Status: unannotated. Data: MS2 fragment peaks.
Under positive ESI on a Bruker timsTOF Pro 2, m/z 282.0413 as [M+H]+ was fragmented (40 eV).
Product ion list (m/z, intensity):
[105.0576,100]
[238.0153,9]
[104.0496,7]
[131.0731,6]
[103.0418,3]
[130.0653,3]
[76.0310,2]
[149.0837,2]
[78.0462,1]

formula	C10H10F3NO3S
smiles	O=S(=O)(c1ccc(N2CC(O)C2)cc1)C(F)(F)F
